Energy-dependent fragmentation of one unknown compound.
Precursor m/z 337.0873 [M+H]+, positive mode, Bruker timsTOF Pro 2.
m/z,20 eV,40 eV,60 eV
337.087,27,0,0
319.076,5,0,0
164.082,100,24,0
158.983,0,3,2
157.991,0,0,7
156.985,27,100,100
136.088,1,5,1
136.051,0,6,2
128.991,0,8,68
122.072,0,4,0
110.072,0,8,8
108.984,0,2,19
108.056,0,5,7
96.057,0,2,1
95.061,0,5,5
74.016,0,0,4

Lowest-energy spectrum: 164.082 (C8H10N3O+) on top. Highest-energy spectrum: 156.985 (C7H3ClFO+) on top.
FRAGMENTS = 164.082 C8H10N3O+, 156.985 C7H3ClFO+, 128.991 C6H3ClF+, 108.984 C6H2Cl+
FORMULA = C15H14ClFN4O2
SMILES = Cn1cc(N2CCC(NC(=O)c3c(F)cccc3Cl)C2=O)cn1
NAME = 2-chloro-6-fluoro-N-[1-(1-methyl-1H-pyrazol-4-yl)-2-oxopyrrolidin-3-yl]benzamide
